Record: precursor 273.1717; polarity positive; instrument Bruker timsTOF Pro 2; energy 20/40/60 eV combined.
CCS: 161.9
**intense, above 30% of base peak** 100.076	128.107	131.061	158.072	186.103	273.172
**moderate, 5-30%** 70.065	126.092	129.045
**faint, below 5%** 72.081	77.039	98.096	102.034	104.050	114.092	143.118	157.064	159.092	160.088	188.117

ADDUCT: [M+H]+
FORMULA: C15H20N4O
FRAGMENTS: 186.103 C11H12N3+, 128.107 C7H14NO+, 100.076 C5H10NO+
SMILES: c1ccc2c(NCCCN3CCOCC3)ncnc2c1
NAME: N-[3-(morpholin-4-yl)propyl]quinazolin-4-amine
